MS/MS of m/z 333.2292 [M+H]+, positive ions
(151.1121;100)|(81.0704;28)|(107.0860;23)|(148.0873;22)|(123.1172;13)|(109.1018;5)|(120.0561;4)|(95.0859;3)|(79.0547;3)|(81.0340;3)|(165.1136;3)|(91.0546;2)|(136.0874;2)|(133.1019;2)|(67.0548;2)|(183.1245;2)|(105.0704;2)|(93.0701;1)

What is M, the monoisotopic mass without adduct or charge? 332.2212. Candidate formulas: C15H29FN4O3 (-1.3 ppm), C18H28N4O2 (+2.1 ppm), C18H36OS2 (+3.5 ppm), C16H27F3N4 (+9.5 ppm); 14 CHNOPSFCl formulas within 10 ppm. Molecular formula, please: C18H28N4O2. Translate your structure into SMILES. CC1(C)CCC(=CC(=O)NCC2CC(c3nnc[nH]3)CC2O)CC1. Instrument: Bruker timsTOF Pro 2. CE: 40 eV. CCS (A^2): 190.1.
